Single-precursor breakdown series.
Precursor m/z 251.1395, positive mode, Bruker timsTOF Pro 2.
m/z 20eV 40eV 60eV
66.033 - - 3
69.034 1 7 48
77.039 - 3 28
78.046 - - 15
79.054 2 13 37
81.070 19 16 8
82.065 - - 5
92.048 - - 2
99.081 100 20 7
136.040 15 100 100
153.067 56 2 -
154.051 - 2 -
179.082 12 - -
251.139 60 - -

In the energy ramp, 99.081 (C6H11O+) starts as the base peak and 136.040 (C7H6NO2+) ends as it.
ADDUCT	[M+H]+
FRAGMENTS	179.082 C9H11N2O2+, 153.067 C7H9N2O2+, 136.040 C7H6NO2+, 99.081 C6H11O+, 81.070 C6H9+, 79.054 C6H7+, 78.046 C6H6+, 69.034 C4H5O+
FORMULA	C13H18N2O3
SMILES	CC(NC(=O)c1cc(C2CC2)on1)C1CCCO1
NAME	5-cyclopropyl-N-[1-(oxolan-2-yl)ethyl]-1,2-oxazole-3-carboxamide
